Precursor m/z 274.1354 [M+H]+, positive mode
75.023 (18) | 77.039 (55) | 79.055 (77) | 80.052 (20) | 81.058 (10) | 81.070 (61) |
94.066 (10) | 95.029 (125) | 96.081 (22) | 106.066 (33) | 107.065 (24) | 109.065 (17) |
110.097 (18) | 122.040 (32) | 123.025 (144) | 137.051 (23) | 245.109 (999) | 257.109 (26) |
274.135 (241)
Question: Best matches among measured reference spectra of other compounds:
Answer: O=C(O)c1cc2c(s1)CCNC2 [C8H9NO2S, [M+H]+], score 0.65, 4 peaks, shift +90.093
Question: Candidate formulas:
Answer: C15H16FN3O (+1.4 ppm), C13H21FNO2P (-4.7 ppm), C8H13F2N9 (+7.1 ppm); 16 CHNOPSFCl formulas within 10 ppm
Question: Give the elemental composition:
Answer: C15H16FN3O
Question: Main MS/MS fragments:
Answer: 245.109 C14H14FN2O+, 95.029 C6H4F+, 81.070 C6H9+, 79.055 C6H7+, 77.039 C6H5+
Question: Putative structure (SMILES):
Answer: Fc1cccc(-c2nnc(C3CC34CCNCC4)o2)c1
Question: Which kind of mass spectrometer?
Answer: Bruker timsTOF Pro 2
Question: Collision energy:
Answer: 20/40/60 eV combined
Question: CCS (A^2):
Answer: 168.8
